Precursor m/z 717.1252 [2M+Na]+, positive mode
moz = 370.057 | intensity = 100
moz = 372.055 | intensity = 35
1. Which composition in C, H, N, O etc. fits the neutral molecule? C16H14ClN3O4
2. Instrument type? Bruker timsTOF Pro 2
3. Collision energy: stepped 20/40/60 eV
4. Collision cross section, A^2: 252.0
